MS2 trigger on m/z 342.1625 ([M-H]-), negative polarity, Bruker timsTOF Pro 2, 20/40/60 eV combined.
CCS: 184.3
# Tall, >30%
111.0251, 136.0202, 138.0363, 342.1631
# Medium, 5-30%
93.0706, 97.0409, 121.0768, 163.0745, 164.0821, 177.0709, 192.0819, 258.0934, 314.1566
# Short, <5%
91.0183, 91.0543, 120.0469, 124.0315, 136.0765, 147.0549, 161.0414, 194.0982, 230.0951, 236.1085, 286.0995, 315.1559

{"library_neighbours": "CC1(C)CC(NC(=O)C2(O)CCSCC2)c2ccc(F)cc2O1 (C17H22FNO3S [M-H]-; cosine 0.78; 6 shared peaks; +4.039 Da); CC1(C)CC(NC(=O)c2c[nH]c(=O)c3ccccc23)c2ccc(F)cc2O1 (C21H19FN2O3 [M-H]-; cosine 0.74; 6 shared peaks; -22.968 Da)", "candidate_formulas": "C19H22FN3O2 (+0.5 ppm), C14H25F4N3S (-2.2 ppm), C17H27FNO3P (-4.3 ppm), C15H18FN9 (+8.3 ppm); 41 CHNOPSFCl formulas within 10 ppm", "formula": "C19H22FN3O2", "fragments": "258.0934 C15H13FNO2-; 164.0821 C8H10N3O-; 138.0363 C7H5FNO-; 136.0202 C7H3FNO-; 111.0251 C6H4FO-", "smiles": "C#CCCC1(CCC(=O)NC2CC(C)(C)Oc3cc(F)ccc32)N=N1", "name": "3-[3-(but-3-yn-1-yl)-3H-diazirin-3-yl]-N-(7-fluoro-2,2-dimethyl-3,4-dihydro-2H-1-benzopyran-4-yl)propanamide"}
